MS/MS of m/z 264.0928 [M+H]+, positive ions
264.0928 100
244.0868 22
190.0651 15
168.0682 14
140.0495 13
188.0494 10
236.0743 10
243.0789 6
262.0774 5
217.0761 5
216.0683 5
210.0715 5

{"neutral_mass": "263.0859", "formula": "C16H10FN3", "fragments": "244.0868 C16H10N3+; 243.0789 C16H9N3+; 168.0682 C11H8N2+", "class": "Organoheterocyclic compounds > Indoles and derivatives > Pyridoindoles", "smiles": "Fc1ccc(-c2ccc3c(c2)[nH]c2ccncc23)cn1", "instrument": "Orbitrap ID-X, MSn scans merged into one pseudo-MS2", "collision_energy": "stepped or merged NCE 20/40/60/75"}
